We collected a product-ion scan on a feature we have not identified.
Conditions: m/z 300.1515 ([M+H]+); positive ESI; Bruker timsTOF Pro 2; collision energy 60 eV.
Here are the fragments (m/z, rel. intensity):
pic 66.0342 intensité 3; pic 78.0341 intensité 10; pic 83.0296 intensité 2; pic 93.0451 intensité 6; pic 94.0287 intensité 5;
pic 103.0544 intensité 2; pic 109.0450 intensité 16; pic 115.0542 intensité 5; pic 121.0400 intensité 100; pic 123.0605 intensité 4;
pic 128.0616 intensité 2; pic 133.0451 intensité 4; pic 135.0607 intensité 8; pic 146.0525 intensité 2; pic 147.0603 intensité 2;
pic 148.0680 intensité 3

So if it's [M+H]+, the molecule itself is 300.1515 - 1.0073 = 299.1442 Da.
Accurate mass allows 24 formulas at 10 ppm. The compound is C17H18FN3O (+2.8 ppm, 10 rings plus double bonds).
Candidate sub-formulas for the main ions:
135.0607 C9H8F+, loss of C8H11N3O
121.0400 C6H5N2O+, loss of C11H14FN
115.0542 C9H7+, loss of C8H12FN3O
109.0450 C7H6F+, loss of C10H13N3O; fluorobenzyl
94.0287 C5H4NO+, loss of C12H15FN2
93.0451 C5H5N2+, loss of C12H14FNO
78.0341 C5H4N+, loss of C12H15FN2O
Cleavage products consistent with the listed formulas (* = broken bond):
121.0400 *C(=O)Nc1cccnc1
109.0450 *C(*)c1cccc(F)c1
93.0451 *Nc1cccnc1
78.0341 *c1cccnc1
So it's CC1CC(c2cccc(F)c2)N(C(=O)Nc2cccnc2)C1, which fits C17H18FN3O.
Stereo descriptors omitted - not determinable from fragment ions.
